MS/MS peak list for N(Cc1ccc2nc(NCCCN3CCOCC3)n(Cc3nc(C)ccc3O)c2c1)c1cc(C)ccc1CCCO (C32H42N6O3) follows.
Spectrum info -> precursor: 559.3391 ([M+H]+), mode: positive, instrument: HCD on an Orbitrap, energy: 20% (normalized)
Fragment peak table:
strong (>30%): 394.2239 [C22H28N5O2+]
medium (5-30%): 250.0973 [C15H12N3O+]
weak (<5%): 273.1713 [C15H21N4O+]
